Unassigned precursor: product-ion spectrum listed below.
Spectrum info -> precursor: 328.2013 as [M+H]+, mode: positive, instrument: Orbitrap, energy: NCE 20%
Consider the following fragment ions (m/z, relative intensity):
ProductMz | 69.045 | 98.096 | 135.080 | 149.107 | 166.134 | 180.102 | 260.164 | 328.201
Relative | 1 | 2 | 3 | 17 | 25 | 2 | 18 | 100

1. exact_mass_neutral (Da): 327.1947
2. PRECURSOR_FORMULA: C19H26N3O2+
3. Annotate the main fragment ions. 260.164 C16H22NO2+, 166.134 C9H16N3+, 149.107 C9H13N2+
4. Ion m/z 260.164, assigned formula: C16H22NO2+
5. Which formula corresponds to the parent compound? C19H25N3O2
6. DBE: 9
7. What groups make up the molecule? amide; benzene ring; pyrazole
8. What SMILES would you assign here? CCOc1ccc(CC(=O)NC2CCC(n3cccn3)CC2)cc1
9. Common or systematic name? 2-(4-ethoxyphenyl)-N-[4-(1H-pyrazol-1-yl)cyclohexyl]acetamide
